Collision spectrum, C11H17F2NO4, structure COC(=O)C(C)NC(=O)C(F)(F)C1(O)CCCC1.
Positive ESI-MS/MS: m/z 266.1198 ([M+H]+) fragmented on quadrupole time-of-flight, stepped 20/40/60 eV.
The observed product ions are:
```
75.0241 [40] (C3H4FO+),
77.0210 [108] (C3H3F2+),
77.0395 [551],
95.0298 [200] (C3H5F2O+),
97.0454 [858],
117.0516 [497] (C6H7F2+),
125.0403 [820],
140.0881 [96],
145.0832 [191],
148.0763 [40] (C6H11FNO2+),
168.0827 [907] (C6H12F2NO2+),
188.0890 [999] (C9H12F2NO+),
206.0997 [267] (C9H14F2NO2+),
216.0836 [63] (C10H12F2NO2+),
228.1040 [599],
248.1100 [91] (C11H16F2NO3+)
```
